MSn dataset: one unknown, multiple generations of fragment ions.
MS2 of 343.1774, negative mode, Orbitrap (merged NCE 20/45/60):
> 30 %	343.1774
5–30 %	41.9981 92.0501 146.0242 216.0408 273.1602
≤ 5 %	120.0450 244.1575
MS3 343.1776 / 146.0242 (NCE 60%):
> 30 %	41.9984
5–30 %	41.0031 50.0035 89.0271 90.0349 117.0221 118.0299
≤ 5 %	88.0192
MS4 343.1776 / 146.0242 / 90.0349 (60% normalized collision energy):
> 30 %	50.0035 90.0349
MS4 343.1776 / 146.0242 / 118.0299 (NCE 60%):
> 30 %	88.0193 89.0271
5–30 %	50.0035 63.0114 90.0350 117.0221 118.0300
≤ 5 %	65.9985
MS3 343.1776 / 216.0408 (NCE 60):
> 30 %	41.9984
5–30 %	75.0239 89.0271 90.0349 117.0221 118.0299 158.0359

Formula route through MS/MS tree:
C18H23N4O3-, minus C10H19N3O gives C8H4NO2-, minus C2O2 gives C6H4N-
C18H23N4O3-, minus C10H19N3O gives C8H4NO2-, minus CO gives C7H4NO-
C18H23N4O3-, minus C8H17N gives C10H6N3O3-
Adduct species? [M-H]-. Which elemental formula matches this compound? C18H24N4O3. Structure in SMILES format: O=C(Nc1ccc(C2=NNC(=O)CO2)cc1)N1CCC(C)C(C)(C)C1.
